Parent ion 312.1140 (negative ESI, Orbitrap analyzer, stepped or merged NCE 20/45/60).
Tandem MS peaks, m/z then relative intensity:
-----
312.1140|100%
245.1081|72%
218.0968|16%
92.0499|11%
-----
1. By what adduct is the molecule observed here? [M-H]-
2. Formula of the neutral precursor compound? C20H15N3O
3. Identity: 3-oxo-3-(1-phenyl-4,5-dihydro-1H-benzo[g]indazol-3-yl)propanenitrile
4. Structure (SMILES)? N#CCC(=O)c1nn(-c2ccccc2)c2c1CCc1ccccc1-2
